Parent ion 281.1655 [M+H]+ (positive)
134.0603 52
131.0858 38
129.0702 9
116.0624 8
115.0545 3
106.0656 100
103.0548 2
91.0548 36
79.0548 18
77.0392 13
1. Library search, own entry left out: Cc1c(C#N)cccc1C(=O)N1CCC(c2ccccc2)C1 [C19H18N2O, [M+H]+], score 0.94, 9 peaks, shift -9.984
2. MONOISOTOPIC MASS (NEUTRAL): 280.1576
3. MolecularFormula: C18H20N2O
4. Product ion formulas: 134.0603 C8H8NO+; 131.0858 C10H11+; 106.0656 C7H8N+
5. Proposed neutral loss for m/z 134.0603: C10H13N
6. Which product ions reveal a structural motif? 91.0548 = benzyl/tropylium, 77.0392 = phenyl
7. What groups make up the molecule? amide; aniline nitrogen; benzene ring; pyrrolidine
8. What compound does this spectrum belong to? N-methyl-3-(3-phenylpyrrolidine-1-carbonyl)aniline
9. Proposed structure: N1(C(=O)c2cccc(NC)c2)CCC(c2ccccc2)C1
10. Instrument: Bruker timsTOF Pro 2
11. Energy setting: 40 eV
12. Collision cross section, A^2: 171.6
